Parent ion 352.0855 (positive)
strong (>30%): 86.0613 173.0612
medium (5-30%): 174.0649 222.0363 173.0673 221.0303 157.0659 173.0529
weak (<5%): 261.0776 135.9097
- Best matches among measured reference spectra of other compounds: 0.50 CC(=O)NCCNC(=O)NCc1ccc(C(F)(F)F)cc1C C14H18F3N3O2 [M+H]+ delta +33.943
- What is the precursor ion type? [M+H]+
- From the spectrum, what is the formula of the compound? C16H17NO6S
- Compute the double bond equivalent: 9
- What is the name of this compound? 4-[(4-methoxynaphthalen-1-yl)sulfonyl]morpholine-3-carboxylic acid
- What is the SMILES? COc1ccc(S(=O)(=O)N2CCOCC2C(=O)O)c2ccccc12
- Instrument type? Bruker timsTOF Pro 2
- Energy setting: 20 eV
- CCS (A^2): 183.8
